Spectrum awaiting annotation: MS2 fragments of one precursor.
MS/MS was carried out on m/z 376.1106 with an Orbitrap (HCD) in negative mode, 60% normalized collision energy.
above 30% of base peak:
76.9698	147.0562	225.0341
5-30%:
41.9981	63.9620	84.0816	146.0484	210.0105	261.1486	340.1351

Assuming [M+Cl]-, subtracting the adduct gives 376.1106 - 34.9694 = 341.1412 Da for the neutral.
Considering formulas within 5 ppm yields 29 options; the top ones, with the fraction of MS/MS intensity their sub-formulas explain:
C13H17F2N7O2 +0.1 ppm, 75%
C15H23N3O4S +0.8 ppm, 100%
C15H21ClFN5O -2.0 ppm, 75%
Checked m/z 76.9698 again - fits CHO2S- under C15H23N3O4S, nothing fits under C13H17F2N7O2.
Going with C15H23N3O4S here - most fragments fit it, +0.8 ppm off, RDBE 6.
With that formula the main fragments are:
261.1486 C14H19N3O2-, loss of CH4ClO2S
225.0341 C9H9N2O3S-, loss of C6H14ClNO
147.0562 C8H7N2O-, loss of C7H16ClNO3S
76.9698 CHO2S-, loss of C14H22ClN3O2
41.9981 CNO-, loss of C14H23ClN2O3S; cyanate
Substructure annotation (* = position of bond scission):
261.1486 *Nc1cccc(CNC(=O)N2CCCOC(C)C2)c1
225.0341 *C(=O)NCc1cccc(NS(C)(=O)=O)c1
147.0562 *Nc1cccc(CNC(*)=O)c1
76.9698 *S(C)(=O)=O
Answer: C15H23N3O4S, CC1CN(C(=O)NCc2cccc(NS(C)(=O)=O)c2)CCCO1
